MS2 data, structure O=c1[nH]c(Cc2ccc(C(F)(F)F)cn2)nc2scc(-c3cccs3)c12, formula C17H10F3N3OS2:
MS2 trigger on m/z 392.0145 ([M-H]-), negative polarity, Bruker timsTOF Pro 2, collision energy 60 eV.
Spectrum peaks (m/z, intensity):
{(304.988 3) [C16H5N2OS2-] (185.034 73) (165.027 100) (145.021 7) (138.016 47) [C7H2F2N-] (125.014 3) (118.009 23) [C7HFN-] (98.004 5)}
CCS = 185.9
